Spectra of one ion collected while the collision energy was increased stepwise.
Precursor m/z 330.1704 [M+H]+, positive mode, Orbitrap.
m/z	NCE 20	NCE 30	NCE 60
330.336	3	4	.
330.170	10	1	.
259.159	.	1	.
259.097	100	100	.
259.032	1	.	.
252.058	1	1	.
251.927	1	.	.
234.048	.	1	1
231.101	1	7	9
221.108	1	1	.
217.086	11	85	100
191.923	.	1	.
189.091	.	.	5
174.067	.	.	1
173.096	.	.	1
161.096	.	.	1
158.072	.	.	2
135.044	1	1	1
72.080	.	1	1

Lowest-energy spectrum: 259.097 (C15H15O4+) on top. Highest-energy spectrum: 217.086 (C13H13O3+) on top.
FRAGMENTS	259.097 C15H15O4+, 217.086 C13H13O3+
FORMULA	C19H23NO4
NAME	EiM17-00338
SMILES	COc1ccc2c(C)c(CCC(=O)N3CCCC3)c(=O)oc2c1C
